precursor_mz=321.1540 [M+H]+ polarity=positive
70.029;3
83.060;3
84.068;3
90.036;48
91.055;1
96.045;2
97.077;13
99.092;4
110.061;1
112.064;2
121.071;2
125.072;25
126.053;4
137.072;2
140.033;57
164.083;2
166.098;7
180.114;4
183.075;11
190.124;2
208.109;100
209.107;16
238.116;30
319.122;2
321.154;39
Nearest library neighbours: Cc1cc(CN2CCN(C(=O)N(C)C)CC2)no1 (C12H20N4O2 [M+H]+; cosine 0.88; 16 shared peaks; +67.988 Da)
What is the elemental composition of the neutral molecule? C13H19F3N4O2
Does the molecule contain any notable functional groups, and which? tertiary amine; urea; piperazine; trifluoromethyl
Canonical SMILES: Cc1cc(CN2CCN(C(=O)N(C)CC(F)(F)F)CC2)no1
Instrument: Bruker timsTOF Pro 2
CE: stepped 20/40/60 eV
Collision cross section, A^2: 169.2
